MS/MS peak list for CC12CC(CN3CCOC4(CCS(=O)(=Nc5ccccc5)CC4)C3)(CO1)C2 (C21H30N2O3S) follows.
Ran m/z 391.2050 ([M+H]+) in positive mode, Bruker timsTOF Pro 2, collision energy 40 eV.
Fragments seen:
- Abundant: 282.153 [C15H24NO2S+],92.050 [C6H6N+]
- Less abundant: 299.156,111.081 [C7H11O+],284.169,202.090 [C9H16NO2S+],113.042,152.107 [C9H14NO+],236.165 [C14H22NO2+],184.134 [C10H18NO2+],108.044 [C6H6NO+],186.095,298.147 [C15H24NO3S+],172.080 [C8H14NOS+],140.107 [C8H14NO+],154.123 [C9H16NO+],95.050 [C6H7O+],250.180 [C15H24NO2+]
- Low abundance: 208.134 [C12H18NO2+],391.205 [C21H31N2O3S+]
Ion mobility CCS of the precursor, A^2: 197.8
